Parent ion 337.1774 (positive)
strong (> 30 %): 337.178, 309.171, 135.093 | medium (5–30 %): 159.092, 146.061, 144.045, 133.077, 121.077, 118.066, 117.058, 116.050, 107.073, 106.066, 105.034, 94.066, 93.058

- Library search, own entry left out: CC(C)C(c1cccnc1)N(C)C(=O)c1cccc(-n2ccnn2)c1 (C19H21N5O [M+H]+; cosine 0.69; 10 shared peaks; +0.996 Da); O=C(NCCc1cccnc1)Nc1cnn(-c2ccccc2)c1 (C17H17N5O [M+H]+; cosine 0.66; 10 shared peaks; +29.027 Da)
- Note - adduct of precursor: [M+H]+
- Assigned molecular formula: C18H20N6O
- Do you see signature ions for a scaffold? 105.034 = benzoyl
- Elucidated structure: c1cnnn1-c1cccc(C(=O)N(C)Cc2ccc(N(C)C)nc2)c1
- Instrument: Bruker timsTOF Pro 2
- Collision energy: 20/40/60 eV combined
- CCS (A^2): 174.2
